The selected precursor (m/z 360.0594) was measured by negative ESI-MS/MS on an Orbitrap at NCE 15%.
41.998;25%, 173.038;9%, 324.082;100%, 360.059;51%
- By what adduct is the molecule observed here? [M+Cl]-
- Which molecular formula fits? C14H16FN3O3S
- Peak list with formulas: 324.082 C14H15FN3O3S-; 41.998 CNO-
- Informative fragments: 41.998 = cyanate
- Groups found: amide; thioether; benzene ring; aryl fluoride
- SMILES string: CCOCCSc1nnc(CNC(=O)c2ccc(F)cc2)o1
